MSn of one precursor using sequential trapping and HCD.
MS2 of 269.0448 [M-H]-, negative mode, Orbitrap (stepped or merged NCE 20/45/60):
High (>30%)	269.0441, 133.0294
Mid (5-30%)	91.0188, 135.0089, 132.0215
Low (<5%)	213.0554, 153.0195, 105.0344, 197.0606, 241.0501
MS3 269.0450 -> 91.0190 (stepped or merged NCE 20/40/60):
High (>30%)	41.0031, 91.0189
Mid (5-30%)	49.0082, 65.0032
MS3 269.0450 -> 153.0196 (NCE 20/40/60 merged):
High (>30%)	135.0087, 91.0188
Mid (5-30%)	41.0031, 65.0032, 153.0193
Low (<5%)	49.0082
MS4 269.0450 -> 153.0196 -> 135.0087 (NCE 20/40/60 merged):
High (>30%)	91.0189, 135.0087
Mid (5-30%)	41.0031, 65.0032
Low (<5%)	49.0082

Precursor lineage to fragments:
C15H9O5- -(C9H6O4)-> C6H3O-
1. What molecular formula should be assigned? C15H10O5
2. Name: 7,3',4'-Trihydroxyflavone
3. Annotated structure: O=c1cc(-c2ccc(O)c(O)c2)oc2cc(O)ccc12
